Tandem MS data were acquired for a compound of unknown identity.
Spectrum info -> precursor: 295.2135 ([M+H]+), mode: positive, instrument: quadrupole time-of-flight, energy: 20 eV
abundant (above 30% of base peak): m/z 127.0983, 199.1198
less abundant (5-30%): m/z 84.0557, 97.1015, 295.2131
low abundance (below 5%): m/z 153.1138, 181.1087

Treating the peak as [M+H]+ leaves a neutral of 295.2135 - 1.0073 = 294.2062 Da.
Got 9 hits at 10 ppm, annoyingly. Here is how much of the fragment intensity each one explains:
C8H26N10S -0.1 ppm, 97%
C15H26N4O2 +2.2 ppm, 100%
C13H31N2O3P -3.4 ppm, 100%
Fragment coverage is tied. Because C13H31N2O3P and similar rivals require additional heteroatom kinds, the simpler C15H26N4O2 is chosen (+2.2 ppm; RDBE 5).
Product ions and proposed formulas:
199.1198 C8H15N4O2+, loss of C7H12
153.1138 C7H13N4+, loss of C8H14O2
127.0983 C5H11N4+, loss of C10H16O2
97.1015 C7H13+, loss of C8H14N4O2
84.0557 C3H6N3+, loss of C12H21NO2
Q: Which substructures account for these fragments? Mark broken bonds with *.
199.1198 *OC(C)C(=O)N(C)Cc1ncnn1C
127.0983 *N(C)Cc1ncnn1C
97.1015 *C1CCCCCC1
84.0557 *c1ncnn1C
All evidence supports C15H26N4O2 with the connectivity CC(OC1CCCCCC1)C(=O)N(C)Cc1ncnn1C.
Stereochemical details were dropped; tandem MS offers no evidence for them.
